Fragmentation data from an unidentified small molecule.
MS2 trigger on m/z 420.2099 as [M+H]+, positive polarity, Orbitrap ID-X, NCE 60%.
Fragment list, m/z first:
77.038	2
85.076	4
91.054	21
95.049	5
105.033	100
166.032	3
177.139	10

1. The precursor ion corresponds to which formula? C25H30N3OS+
2. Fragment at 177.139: C11H17N2+
3. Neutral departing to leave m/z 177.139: C14H13NOS
4. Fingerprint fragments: 105.033 = benzoyl, 91.054 = benzyl/tropylium, 77.038 = phenyl
5. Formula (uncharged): C25H29N3OS
6. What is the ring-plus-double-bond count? 13
7. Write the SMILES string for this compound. CCc1cc(CN2CCN(Cc3ccccc3)CC2)c(NC(=O)c2ccccc2)s1
